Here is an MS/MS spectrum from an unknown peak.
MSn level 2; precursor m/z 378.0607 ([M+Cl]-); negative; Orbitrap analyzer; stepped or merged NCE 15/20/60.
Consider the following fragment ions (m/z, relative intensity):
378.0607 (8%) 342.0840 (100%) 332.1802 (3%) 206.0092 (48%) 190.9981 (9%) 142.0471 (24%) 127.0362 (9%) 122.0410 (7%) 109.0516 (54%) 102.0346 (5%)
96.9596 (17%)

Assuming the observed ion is [M+Cl]-, M is 378.0607 - 34.9694 = 343.0913 Da.
Mass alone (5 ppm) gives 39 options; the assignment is C13H15F2N5O2S, error -0.4 ppm, RDBE 8.
Major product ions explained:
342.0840 C13H14F2N5O2S-, loss of hydrogen chloride (ClH)
206.0092 C7H6F2NO2S-, loss of C6H9ClN4
190.9981 C7H5F2O2S-, loss of C6H10ClN5
127.0362 C7H5F2-, loss of C6H10ClN5O2S
109.0516 C4H5N4-, loss of C9H10ClF2NO2S
Substructure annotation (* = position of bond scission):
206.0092 *N(*)S(=O)(=O)c1cccc(C(F)F)c1
190.9981 *S(=O)(=O)c1cccc(C(F)F)c1
127.0362 *c1cccc(C(F)F)c1
Match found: C13H15F2N5O2S / O=S(=O)(c1cccc(C(F)F)c1)N1CCN(c2ncn[nH]2)CC1
